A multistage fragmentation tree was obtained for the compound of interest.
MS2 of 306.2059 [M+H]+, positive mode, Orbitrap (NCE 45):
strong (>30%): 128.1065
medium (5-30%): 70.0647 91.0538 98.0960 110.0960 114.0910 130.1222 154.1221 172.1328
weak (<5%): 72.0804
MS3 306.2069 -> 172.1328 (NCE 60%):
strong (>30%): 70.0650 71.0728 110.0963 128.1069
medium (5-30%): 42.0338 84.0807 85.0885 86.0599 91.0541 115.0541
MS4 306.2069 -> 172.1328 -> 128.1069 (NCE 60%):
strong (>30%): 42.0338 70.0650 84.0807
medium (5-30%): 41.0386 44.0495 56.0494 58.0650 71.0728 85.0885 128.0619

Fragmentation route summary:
C18H28NO3+ -(C9H10O)-> C9H18NO2+ -(C2H4O)-> C7H14NO+
- What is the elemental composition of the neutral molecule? C18H27NO3
- Assigned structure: C=CCc1ccccc1OCC(O)CN1CC(C)OC(C)C1
